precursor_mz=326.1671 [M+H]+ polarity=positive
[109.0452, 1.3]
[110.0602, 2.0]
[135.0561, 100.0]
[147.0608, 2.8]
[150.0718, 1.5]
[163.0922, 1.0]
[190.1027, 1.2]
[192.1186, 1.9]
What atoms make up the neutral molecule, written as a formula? C19H20FN3O. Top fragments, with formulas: 135.0561 C7H7N2O+. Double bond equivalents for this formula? 11. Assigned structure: Cc1cc(NC(=O)N2CCC(=Cc3ccccc3F)CC2)ccn1. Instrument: Bruker timsTOF Pro 2. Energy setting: 40 eV. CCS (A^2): 188.1.
